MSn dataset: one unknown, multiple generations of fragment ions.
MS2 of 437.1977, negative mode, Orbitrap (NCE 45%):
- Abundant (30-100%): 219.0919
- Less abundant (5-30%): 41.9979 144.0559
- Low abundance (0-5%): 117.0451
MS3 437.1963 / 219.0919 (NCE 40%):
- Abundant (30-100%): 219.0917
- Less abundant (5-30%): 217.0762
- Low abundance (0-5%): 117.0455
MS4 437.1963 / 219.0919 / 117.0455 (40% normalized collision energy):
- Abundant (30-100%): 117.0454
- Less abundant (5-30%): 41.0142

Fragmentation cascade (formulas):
C27H25N4O2-, minus C12H14N2O2 gives C15H11N2-, minus C8H6 gives C7H5N2-
Q: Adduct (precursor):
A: [M-H]-
Q: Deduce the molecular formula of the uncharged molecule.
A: C27H26N4O2
Q: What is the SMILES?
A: COCCn1cc(C(=O)NC(Cc2ccccc2)c2nc3ccccc3[nH]2)c2ccccc21
